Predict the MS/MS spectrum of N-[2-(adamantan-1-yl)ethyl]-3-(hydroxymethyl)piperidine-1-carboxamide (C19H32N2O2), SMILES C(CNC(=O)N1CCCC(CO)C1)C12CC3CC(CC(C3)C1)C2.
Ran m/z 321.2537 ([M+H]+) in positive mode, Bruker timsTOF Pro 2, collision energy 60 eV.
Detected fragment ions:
135.1180 544
116.1079 999
107.0862 125
98.0975 842
93.0710 164
91.0552 42
81.0709 175
79.0555 149
77.0399 63
70.0665 60
